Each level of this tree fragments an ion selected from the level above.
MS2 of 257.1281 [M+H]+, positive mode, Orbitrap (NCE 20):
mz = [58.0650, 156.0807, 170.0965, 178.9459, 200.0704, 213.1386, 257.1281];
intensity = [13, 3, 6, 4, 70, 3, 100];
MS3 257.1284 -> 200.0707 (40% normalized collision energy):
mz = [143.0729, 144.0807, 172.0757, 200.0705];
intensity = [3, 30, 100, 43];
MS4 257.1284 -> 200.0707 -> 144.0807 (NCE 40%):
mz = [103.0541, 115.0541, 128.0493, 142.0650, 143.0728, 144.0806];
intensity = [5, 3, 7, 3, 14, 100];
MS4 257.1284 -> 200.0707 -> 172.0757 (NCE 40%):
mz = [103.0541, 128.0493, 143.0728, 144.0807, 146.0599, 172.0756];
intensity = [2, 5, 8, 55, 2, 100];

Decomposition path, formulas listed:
C15H17N2O2+ -(C3H7N)-> C12H10NO2+ -(C2O2)-> C10H10N+
C15H17N2O2+ -(C3H7N)-> C12H10NO2+ -(CO)-> C11H10NO+
formula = C15H16N2O2
smiles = CCN1CCc2nc3ccccc3c(C(=O)O)c2C1
